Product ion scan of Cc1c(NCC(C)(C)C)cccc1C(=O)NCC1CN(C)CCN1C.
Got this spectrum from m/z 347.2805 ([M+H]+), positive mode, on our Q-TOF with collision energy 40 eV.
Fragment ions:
(106.066, 7) (108.081, 4) (120.082, 10) (127.124, 6) (161.121, 2) (176.144, 26) (204.139, 100) (347.282, 3)
